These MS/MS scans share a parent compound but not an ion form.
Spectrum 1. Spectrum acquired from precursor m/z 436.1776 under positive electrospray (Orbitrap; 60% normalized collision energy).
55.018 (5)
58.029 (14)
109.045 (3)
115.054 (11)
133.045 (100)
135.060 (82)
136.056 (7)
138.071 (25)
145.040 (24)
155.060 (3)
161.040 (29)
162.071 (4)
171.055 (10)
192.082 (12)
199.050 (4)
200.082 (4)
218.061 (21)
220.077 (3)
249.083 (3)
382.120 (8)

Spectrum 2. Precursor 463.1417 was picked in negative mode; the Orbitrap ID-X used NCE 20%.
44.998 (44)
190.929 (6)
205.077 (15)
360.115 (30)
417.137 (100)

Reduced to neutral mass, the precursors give 418.1438 from 436.1776 as [M+NH4]+; 418.1435 from 463.1417 as [M+HCOO]-.
Question: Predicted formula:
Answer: C23H19FN4O3
Question: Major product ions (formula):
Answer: from the [M+NH4]+ precursor, 161.040 C10H6FO+, 145.040 C8H5N2O+, 138.071 C8H9FN+, 135.060 C9H8F+, 133.045 C9H6F+
Question: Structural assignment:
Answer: C#CCNC(=O)c1cccc(-c2noc(C3CC(=O)N(C)C3c3ccc(F)cc3)n2)c1
